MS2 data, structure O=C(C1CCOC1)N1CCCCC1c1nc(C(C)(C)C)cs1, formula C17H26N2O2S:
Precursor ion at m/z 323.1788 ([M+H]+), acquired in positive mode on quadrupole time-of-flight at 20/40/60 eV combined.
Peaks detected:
TALL, > 30 %	84.081 323.179
MEDIUM, 5–30 %	70.065 142.069 208.116
SHORT, ≤ 5 %	99.045 127.047 154.069 156.085 192.084 193.091 225.143
CCS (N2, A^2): 173.5
